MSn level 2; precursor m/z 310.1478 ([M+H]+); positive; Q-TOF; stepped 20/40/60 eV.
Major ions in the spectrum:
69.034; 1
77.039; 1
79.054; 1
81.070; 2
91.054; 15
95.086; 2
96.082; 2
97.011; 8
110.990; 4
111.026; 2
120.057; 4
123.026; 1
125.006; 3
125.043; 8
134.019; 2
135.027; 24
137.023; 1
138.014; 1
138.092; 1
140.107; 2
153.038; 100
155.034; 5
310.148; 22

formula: C16H23NO3S
smiles: C(CC1CCCN(C(=O)c2sccc2C(C)C)C1)C(=O)O
